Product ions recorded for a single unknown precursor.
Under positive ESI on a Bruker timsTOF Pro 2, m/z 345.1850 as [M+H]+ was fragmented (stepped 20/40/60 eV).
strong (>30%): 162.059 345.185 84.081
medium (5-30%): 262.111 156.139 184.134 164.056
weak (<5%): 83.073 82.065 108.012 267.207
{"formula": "C16H28N2O4S", "rdbe": "4", "groups": "amide, sulfonamide, piperidine, pyrrolidine", "smiles": "C1COCCC1C1CCN(C(=O)C2CCCCN2S(C)(=O)=O)C1"}
